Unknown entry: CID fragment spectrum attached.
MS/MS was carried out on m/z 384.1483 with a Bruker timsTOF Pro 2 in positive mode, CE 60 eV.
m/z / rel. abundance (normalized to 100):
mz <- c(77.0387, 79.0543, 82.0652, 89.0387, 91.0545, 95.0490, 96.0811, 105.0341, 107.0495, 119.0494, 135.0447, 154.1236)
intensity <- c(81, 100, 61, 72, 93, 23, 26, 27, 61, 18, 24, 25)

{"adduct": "[M+H]+", "formula": "C18H25NO6S", "smiles": "COc1ccc(CC(=O)O)cc1S(=O)(=O)N1CCC2(CCOCC2)CC1"}
